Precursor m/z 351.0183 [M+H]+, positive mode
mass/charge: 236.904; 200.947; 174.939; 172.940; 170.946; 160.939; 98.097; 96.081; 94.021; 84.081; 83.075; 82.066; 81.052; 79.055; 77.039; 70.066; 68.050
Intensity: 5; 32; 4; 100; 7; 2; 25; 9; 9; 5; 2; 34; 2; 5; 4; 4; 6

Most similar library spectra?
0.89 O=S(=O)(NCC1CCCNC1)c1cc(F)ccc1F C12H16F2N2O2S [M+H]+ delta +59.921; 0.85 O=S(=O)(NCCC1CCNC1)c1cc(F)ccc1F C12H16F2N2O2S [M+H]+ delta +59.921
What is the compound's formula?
C12H16BrFN2O2S
What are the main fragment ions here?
172.940 C6H3BrF+, 98.097 C6H12N+, 96.081 C6H10N+, 94.021 C6H3F+, 82.066 C5H8N+
Any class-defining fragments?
84.081 = tetrahydropyridinium (piperidine type), 77.039 = phenyl
Proposed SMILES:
O=S(=O)(NCC1CCCNC1)c1cc(Br)ccc1F
Instrument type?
Bruker timsTOF Pro 2
Which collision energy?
60 eV
Collision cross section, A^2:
170.1
